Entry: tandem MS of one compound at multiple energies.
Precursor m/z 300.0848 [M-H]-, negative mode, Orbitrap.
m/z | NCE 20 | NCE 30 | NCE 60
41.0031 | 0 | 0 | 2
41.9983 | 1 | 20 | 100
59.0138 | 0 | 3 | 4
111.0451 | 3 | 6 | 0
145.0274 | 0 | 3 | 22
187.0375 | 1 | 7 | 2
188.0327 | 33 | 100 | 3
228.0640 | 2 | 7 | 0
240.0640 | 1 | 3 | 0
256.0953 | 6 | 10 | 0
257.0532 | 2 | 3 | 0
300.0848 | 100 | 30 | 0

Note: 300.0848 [C14H13F3NO3-] is the top peak at low CE, replaced by 41.9983 [CNO-] once the energy is high.
fragments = 188.0327 C8H5F3NO-, 145.0274 C7H4F3-, 41.9983 CNO-
formula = C14H14F3NO3
smiles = C(F)(F)(F)c1cccc(C(=O)NC2(CC(=O)O)CCC2)c1
